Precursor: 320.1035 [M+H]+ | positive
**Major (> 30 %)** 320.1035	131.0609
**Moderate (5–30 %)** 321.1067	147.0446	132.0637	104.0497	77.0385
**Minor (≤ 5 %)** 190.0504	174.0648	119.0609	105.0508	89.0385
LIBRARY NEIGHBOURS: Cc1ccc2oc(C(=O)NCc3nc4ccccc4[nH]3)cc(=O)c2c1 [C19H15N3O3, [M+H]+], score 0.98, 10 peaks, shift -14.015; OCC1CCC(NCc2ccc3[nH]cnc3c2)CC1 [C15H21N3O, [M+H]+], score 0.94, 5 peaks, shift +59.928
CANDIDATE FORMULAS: C13H16F3N3OS (-1.2 ppm), C18H13N3O3 (+1.7 ppm), C9H22ClN3O5S (-2.0 ppm), C10H23ClFN3OS2 (+2.2 ppm), C10H18ClN7OS (-6.2 ppm); 62 CHNOPSFCl formulas within 10 ppm
FORMULA: C18H13N3O3
FRAGMENTS: 147.0446 C9H7O2+, 131.0609 C8H7N2+, 77.0385 C6H5+
SMILES: O=C(NCc1nc2ccccc2[nH]1)c1cc(=O)c2ccccc2o1
NAME: N-[(1H-1,3-benzodiazol-2-yl)methyl]-4-oxo-4H-chromene-2-carboxamide
INSTRUMENT: Bruker timsTOF Pro 2
COLLISION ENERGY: stepped 20/40/60 eV
CCS: 181.6
